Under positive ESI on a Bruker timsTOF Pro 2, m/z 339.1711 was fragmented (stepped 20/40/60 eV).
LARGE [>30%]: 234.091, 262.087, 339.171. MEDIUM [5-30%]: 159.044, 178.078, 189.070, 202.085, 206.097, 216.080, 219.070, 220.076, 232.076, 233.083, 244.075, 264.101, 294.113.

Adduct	[M+H]+
Formula	C20H22N2O3
Smiles	COCc1cccc(NC(=O)c2oc3ccccc3c2CN(C)C)c1
